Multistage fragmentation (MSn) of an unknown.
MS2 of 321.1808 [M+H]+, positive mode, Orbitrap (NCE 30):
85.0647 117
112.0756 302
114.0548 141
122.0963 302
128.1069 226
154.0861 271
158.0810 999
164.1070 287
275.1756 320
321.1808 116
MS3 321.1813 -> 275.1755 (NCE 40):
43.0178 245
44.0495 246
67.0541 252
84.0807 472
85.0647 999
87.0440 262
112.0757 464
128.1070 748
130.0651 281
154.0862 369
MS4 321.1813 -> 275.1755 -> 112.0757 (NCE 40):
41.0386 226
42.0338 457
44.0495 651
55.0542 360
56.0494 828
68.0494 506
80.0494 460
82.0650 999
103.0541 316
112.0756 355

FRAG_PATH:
C17H25N2O4+ -(CH2O2)-> C16H23N2O2+ -(C10H13NO)-> C6H10NO+
Formula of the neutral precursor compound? C17H24N2O4. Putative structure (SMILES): CCc1ccccc1NC(=O)CC(NCC1CCCO1)C(=O)O.
